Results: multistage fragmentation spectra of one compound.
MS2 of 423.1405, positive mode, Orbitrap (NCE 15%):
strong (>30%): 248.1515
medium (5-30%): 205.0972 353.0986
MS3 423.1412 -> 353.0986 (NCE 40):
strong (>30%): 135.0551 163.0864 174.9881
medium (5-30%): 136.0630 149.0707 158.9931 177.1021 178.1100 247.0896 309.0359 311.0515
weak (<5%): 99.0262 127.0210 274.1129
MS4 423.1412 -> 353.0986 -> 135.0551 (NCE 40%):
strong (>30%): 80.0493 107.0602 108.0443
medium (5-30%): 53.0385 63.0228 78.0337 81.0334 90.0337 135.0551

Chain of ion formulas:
C20H27N2O4S2+ -(C4H6O)-> C16H21N2O3S2+
1. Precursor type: [M+H]+
2. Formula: C20H26N2O4S2
3. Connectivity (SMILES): CCCN1C(=O)C(C)(C)COc2ccc(NS(=O)(=O)c3ccc(CC)s3)cc21
